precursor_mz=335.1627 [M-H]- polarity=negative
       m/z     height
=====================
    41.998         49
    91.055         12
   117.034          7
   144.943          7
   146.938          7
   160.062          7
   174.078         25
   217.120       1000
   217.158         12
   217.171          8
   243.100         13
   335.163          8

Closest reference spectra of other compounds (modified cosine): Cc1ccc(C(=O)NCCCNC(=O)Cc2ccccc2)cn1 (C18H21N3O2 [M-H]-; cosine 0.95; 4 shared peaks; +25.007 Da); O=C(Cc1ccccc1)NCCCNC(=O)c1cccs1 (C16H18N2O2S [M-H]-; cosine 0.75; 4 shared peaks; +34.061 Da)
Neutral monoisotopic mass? 336.1699
Formula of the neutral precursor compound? C18H20N6O
Product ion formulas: 217.120 C10H13N6-; 41.998 CNO-
Annotated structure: c1c(NCCNC(=O)Cc2ccccc2)nc(C)nc1-n1cccn1
Which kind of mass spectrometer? Orbitrap ID-X
CE: NCE 30
